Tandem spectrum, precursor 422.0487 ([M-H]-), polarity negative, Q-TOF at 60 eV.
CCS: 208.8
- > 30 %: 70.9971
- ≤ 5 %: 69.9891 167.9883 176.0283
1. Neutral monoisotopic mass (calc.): 423.0557
2. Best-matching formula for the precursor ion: C20H13ClN5O2S-
3. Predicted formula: C20H14ClN5O2S
4. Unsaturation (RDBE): 16
5. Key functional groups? amide, benzene ring, pyridine, thiazole, pyrimidine, aryl chloride
6. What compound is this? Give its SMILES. Cc1nc(-c2ncccn2)sc1C(=O)Nc1ccc(Oc2ccncc2)c(Cl)c1
